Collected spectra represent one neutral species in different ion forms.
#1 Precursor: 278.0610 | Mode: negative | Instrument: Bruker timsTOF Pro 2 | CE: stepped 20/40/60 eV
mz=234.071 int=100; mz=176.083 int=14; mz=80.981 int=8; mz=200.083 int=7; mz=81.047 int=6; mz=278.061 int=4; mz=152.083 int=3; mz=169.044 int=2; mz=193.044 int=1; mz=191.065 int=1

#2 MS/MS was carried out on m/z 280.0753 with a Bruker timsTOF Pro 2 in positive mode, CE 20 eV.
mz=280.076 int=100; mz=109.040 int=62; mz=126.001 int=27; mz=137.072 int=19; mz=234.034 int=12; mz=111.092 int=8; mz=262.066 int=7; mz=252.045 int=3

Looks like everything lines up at 279.0683 from 278.0610 as [M-H]-, 279.0680 from 280.0753 as [M+H]+ neutral.
Suggest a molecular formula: C12H13N3O3S. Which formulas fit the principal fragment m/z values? from the [M+H]+ precursor, 234.034 C10H8N3O2S+, 137.072 C7H9N2O+, 126.001 C5H4NOS+, 111.092 C6H11N2+, 109.040 C5H5N2O+. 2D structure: CCn1nc(C)cc1C(=O)Nc1cc(C(=O)O)cs1.
